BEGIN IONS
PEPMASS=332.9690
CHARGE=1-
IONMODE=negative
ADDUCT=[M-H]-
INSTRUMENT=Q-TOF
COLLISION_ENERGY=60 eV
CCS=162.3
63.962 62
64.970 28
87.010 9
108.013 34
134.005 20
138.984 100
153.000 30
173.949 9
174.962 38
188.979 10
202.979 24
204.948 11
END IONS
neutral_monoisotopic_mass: 333.9757
Fragmentation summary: 108.013 C2H6NO2S-, 64.970 HO2S-, 63.962 O2S-
Neutral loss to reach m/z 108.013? C7H3Cl2F2NO
Which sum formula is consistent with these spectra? C9H10Cl2F2N2O3S
Translate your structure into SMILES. CN(C)S(=O)(=O)Nc1cc(Cl)c(OC(F)F)c(Cl)c1
